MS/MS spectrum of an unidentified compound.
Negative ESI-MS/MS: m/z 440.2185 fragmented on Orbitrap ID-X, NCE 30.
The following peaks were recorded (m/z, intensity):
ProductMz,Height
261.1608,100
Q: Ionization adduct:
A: [M-H]-
Q: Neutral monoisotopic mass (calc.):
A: 441.2264
Q: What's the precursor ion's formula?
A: C24H30N3O5-
Q: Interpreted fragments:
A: 261.1608 C15H21N2O2-
Q: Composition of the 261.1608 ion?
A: C15H21N2O2-
Q: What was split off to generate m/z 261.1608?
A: C9H9NO3
Q: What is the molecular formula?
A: C24H31N3O5
Q: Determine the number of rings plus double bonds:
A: 11
Q: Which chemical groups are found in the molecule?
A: amide; methoxy; urea; benzene ring; piperidine
Q: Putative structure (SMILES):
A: COc1cccc(CNC(=O)C2(C)CCCN(C(=O)Nc3cc(OC)cc(OC)c3)C2)c1
Q: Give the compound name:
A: N1-(3,5-DIMETHOXYPHENYL)-N3-[(3-METHOXYPHENYL)METHYL]-3-METHYLPIPERIDINE-1,3-DICARBOXAMIDE
